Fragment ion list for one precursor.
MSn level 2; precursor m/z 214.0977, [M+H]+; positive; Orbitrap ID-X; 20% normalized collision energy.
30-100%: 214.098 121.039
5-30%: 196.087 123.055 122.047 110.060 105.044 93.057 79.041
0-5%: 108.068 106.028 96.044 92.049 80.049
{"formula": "C12H11N3O", "smiles": "O=C(NNc1ccccc1)c1ccncc1"}
